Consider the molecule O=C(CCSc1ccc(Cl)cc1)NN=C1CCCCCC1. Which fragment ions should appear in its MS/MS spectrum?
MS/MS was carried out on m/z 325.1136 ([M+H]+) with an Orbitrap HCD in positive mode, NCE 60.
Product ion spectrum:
strong (>30%): 55.0539 67.0538 69.0695 91.0538 93.0694 110.0959 127.1225 142.9713 156.9869
medium (5-30%): 83.0851 95.0486
